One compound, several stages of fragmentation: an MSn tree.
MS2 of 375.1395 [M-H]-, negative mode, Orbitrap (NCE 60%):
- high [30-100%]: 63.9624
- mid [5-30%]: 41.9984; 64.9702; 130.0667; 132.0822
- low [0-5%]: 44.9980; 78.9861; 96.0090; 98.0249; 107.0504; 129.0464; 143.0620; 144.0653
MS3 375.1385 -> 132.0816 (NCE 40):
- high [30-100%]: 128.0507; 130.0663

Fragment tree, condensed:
C19H23N2O4S- -(C10H13NO4S)-> C9H10N-
Q: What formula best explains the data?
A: C19H24N2O4S
Q: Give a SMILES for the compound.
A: O=C(NCC(=O)N1CCCc2ccccc21)C1CC12CCS(=O)(=O)CC2
